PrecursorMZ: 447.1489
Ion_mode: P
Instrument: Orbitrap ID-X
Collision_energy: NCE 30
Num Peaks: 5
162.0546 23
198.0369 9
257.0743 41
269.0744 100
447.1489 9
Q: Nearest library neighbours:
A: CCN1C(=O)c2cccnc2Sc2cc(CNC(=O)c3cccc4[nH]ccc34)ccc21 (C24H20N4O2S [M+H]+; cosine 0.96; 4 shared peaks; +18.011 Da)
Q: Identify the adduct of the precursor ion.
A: [M+H]+
Q: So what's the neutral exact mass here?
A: 446.1413
Q: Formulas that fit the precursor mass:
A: C24H22N4O3S (+0.8 ppm), C16H23F5N4O3S (+1.2 ppm), C21H20F6N2O2 (-2.9 ppm); 135 CHNOPSFCl formulas within 5 ppm
Q: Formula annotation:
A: C24H22N4O3S
Q: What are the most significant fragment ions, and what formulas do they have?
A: 269.0744 C15H13N2OS+, 257.0743 C14H13N2OS+, 162.0546 C9H8NO2+
Q: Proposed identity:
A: 4-ACETAMIDO-N-[(6-ETHYL-5-OXO-5,6-DIHYDROPYRIDO[2,3-B][1,5]BENZOTHIAZEPIN-9-YL)METHYL]BENZAMIDE
Q: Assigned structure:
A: CCN1C(=O)c2cccnc2Sc2cc(CNC(=O)c3ccc(NC(C)=O)cc3)ccc21
